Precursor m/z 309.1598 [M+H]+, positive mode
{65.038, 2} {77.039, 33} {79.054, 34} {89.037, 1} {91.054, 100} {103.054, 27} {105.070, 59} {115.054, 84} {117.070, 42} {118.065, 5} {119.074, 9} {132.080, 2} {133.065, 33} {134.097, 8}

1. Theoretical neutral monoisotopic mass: 308.1525
2. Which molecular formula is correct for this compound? C19H20N2O2
3. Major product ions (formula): 133.065 C9H9O+, 117.070 C9H9+, 115.054 C9H7+, 105.070 C8H9+, 103.054 C8H7+, 91.054 C7H7+, 79.054 C6H7+, 77.039 C6H5+
4. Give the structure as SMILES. O=C(NC1CC1c1ccccc1)NC1c2ccccc2CC1O
5. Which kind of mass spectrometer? Bruker timsTOF Pro 2
6. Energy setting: 60 eV
7. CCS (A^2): 170.0
